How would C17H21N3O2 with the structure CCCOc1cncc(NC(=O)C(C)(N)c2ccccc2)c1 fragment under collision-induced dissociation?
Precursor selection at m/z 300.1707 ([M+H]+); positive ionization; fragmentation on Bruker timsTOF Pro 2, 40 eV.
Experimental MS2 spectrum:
m/z 103.0547 I 32 = C8H7+
m/z 111.0558 I 23 = C5H7N2O+
m/z 112.0399 I 18
m/z 120.0813 I 7 = C8H10N+
m/z 135.0560 I 3 = C7H7N2O+
m/z 153.1025 I 2 = C8H13N2O+
m/z 156.0810 I 3
m/z 163.0507 I 5 = C8H7N2O2+
m/z 168.0814 I 4
m/z 196.0769 I 4
m/z 198.0796 I 6
m/z 213.1027 I 100 = C13H13N2O+
m/z 241.0977 I 50 = C14H13N2O2+
m/z 255.1497 I 7 = C16H19N2O+
m/z 283.1448 I 2 = C17H19N2O2+
